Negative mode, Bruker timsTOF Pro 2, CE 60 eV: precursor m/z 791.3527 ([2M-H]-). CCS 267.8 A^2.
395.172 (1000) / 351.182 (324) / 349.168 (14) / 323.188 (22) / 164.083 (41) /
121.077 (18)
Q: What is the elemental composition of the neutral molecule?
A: C21H24N4O4
Q: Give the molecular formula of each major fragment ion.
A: 351.182 C20H23N4O2-, 164.083 C8H10N3O-
Q: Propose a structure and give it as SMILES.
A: O=C(Nc1cccc(C(=O)N2CCCCC2C(=O)O)c1)c1n[nH]c2c1CCCC2
